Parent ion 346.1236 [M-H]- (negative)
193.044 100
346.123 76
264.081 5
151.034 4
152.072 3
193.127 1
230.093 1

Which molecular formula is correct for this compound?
C17H21N3O3S
Elucidated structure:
c1sc(NC(=O)C(C)NC(=O)C2CCC2)nc1-c1cc(C)oc1C
Instrument:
Bruker timsTOF Pro 2
Energy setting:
20 eV
CCS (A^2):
194.5
